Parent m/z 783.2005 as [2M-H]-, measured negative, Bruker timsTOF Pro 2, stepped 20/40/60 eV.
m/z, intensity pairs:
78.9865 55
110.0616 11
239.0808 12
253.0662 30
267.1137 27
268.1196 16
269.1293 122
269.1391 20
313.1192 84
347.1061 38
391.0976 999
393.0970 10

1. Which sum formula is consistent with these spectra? C18H20N2O6S
2. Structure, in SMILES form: Cc1oc(CNC(=O)c2ccc3c(c2)CC(C)N3S(C)(=O)=O)cc1C(=O)O
